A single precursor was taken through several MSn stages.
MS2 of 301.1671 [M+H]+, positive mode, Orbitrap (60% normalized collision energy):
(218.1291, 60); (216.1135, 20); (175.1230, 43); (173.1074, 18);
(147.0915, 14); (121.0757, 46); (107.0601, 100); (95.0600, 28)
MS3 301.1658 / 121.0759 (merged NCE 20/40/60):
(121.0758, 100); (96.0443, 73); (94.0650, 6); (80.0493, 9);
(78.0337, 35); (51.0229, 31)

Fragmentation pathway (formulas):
C16H21N4O2+, minus C9H12N2O2 gives C7H9N2+
FORMULA	C16H20N4O2
SMILES	N(CC1CCN(c2ccccn2)CC1)C(=O)c1cc(C)on1
